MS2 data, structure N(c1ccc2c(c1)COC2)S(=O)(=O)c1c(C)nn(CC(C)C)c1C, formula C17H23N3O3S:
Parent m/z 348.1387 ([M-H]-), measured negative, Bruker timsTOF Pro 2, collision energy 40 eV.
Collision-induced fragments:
94.054[23%] C5H6N2-, 105.058[7%] C7H7N-, 107.062[8%] C6H7N2-, 110.048[9%], 133.053[14%] C8H7NO-, 151.124[53%] C9H15N2-, 158.015[54%] C5H6N2O2S-, 171.024[25%] C6H7N2O2S-, 172.031[9%] C6H8N2O2S-, 215.086[100%] C9H15N2O2S-, 276.082[11%] C13H14N3O2S-, 304.077[12%] C14H14N3O3S-, 319.137[32%] C16H21N3O2S-, 320.144[56%] C16H22N3O2S-, 346.124[11%], 348.141[92%] C17H22N3O3S-
CCS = 183.8
